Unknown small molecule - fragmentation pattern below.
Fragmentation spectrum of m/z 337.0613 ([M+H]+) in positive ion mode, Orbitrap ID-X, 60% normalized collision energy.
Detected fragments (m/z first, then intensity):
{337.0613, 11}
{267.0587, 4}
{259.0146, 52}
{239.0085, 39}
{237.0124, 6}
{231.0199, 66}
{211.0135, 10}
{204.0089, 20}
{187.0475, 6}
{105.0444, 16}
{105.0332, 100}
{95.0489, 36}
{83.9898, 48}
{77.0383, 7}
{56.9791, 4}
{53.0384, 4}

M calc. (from [M+H]+): 337.0613 - 1.0073 = 336.0540 Da
5 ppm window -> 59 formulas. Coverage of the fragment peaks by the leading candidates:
C10H13FN4O6S +0.1 ppm, 93%
C14H8N8OS -0.5 ppm, 86%
C16H11F3N2OS -1.2 ppm, 99%
Final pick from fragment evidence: C16H11F3N2OS, at -1.2 ppm, RDBE 11.
Product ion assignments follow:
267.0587 C15H11N2OS+, loss of CHF3
259.0146 C10H6F3N2OS+, loss of benzene (C6H6)
239.0085 C10H5F2N2OS+, loss of C6H7F
231.0199 C9H6F3N2S+, loss of C7H6O
211.0135 C9H5F2N2S+, loss of C7H7FO
105.0332 C7H5O+, loss of C9H7F3N2S; benzoyl
77.0383 C6H5+, loss of C10H7F3N2OS; phenyl
Fragment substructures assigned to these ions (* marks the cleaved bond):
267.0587 *c1cc(C)c2c(N)c(C(=O)c3ccccc3)sc2n1
259.0146 *C(=O)c1sc2nc(C(F)(F)F)cc(C)c2c1N
231.0199 *c1sc2nc(C(F)(F)F)cc(C)c2c1N
105.0332 *C(=O)c1ccccc1
Everything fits Cc1cc(C(F)(F)F)nc2sc(C(=O)c3ccccc3)c(N)c12, a C16H11F3N2OS molecule.
